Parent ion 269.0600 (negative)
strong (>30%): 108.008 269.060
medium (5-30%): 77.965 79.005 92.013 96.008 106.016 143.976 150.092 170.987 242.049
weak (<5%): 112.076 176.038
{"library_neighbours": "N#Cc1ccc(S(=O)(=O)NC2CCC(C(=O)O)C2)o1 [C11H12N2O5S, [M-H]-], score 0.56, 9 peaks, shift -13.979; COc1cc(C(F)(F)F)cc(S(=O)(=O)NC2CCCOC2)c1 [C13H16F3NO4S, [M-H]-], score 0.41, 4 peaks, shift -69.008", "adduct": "[M-H]-", "neutral_mass": "270.0674", "formula": "C11H14N2O4S", "rdbe": "6", "smiles": "N#Cc1ccc(S(=O)(=O)NCC2(O)CCCC2)o1", "instrument": "Bruker timsTOF Pro 2", "collision_energy": "stepped 20/40/60 eV", "ccs": "168.9"}
